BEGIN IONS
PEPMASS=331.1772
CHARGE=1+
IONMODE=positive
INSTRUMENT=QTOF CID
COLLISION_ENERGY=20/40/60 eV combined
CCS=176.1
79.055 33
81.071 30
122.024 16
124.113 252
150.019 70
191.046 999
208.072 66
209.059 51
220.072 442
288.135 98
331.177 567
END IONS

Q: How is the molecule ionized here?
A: [M+H]+
Q: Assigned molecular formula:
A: C17H22N4O3
Q: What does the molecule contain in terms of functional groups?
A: amide; tertiary amine; piperidine; furan; pyrimidine
Q: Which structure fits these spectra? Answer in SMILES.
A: Cc1oc2ncn(C)c(=O)c2c1C(=O)N1CCC12CCN(C)CC2
